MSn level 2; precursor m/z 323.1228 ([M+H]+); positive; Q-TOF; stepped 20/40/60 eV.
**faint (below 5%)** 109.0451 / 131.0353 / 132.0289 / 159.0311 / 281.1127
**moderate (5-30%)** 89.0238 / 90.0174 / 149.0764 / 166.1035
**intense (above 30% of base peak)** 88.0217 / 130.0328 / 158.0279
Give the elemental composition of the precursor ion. C16H20FN2O2S+
m/z 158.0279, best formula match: C6H8NO2S+
Empirical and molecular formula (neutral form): C16H19FN2O2S
Substructure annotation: amide; thioether; benzene ring; aryl fluoride
Identify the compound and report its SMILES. CC(=O)N1CSCC1C(=O)N1CCc2cc(F)ccc2C1C
